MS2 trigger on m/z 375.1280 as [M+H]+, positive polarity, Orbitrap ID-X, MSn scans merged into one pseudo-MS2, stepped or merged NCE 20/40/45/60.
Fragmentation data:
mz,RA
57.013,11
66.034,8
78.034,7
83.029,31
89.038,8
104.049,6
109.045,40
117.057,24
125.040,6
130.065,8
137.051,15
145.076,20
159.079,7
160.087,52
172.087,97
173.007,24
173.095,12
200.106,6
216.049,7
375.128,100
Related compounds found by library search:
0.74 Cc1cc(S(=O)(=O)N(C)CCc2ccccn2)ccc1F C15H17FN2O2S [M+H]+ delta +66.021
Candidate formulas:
C18H19FN4O2S (-1.5 ppm), C12H27ClN4O3S2 (-1.6 ppm), C14H28Cl2N2O3S (+2.6 ppm), C12H19ClN8O4 (-2.8 ppm), C26H15FN2 (-3.2 ppm); 60 CHNOPSFCl formulas within 5 ppm
Best-fit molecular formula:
C18H19FN4O2S
Calc. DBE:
11
Substructure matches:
sulfonamide; benzene ring; pyridine; pyrazole; aryl fluoride
What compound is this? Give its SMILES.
Cc1cc(F)ccc1S(=O)(=O)NCCn1nc(-c2cccnc2)cc1C
